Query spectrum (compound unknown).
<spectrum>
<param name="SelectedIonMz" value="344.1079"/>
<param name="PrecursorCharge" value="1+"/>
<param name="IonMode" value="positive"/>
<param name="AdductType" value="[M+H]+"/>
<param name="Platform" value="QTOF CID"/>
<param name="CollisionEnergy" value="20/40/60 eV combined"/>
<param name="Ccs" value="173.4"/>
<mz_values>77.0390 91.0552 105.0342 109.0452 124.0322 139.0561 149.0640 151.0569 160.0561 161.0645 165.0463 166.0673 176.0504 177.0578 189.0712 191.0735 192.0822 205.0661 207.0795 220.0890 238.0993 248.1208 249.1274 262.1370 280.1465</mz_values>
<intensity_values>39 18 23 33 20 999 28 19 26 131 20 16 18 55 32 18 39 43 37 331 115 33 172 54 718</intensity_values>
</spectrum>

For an [M+H]+ ion, the uncharged species has mass 344.1079 - 1.0073 = 343.1006 Da.
My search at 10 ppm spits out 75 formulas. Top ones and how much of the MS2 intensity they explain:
C14H18FN3O4S +1.2 ppm, 100%
C11H19F2N3O5S -2.1 ppm, 97%
C17H17N3O3S +4.6 ppm, 99%
m/z 109.0452 cannot arise from C17H17N3O3S, but from C14H18FN3O4S it is readily C7H6F+.
The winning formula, C14H18FN3O4S, shows a +1.2 ppm deviation and RDBE 7.
So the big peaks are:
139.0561 C8H8FO+, loss of C6H11N3O3S
109.0452 C7H6F+, loss of C7H13N3O4S; fluorobenzyl
77.0390 C6H5+, loss of C8H14FN3O4S; phenyl
Likely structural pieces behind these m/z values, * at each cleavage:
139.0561 *Cc1ccc(OC)c(F)c1
109.0452 *Cc1ccc(*)c(F)c1
Structure: CCCn1c(CO)nnc1S(=O)(=O)Cc1ccc(OC)c(F)c1 (C14H18FN3O4S).
